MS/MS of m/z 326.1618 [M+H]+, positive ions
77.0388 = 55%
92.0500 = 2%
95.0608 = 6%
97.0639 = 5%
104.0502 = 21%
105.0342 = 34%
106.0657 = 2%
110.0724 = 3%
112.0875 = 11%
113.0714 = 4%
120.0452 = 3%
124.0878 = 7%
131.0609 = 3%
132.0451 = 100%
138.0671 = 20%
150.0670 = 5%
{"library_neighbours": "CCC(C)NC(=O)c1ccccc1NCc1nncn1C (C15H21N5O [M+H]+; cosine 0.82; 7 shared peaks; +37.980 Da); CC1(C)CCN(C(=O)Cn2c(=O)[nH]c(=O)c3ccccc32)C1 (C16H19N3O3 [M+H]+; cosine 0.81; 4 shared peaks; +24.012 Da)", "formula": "C17H19N5O2", "diagnostic_ions": "105.0342 = benzoyl; 77.0388 = phenyl", "smiles": "C#CCNC(=O)c1ccccc1NCC(=O)Nc1cc(C)nn1C", "instrument": "Bruker timsTOF Pro 2", "collision_energy": "60 eV", "ccs": "179.4"}
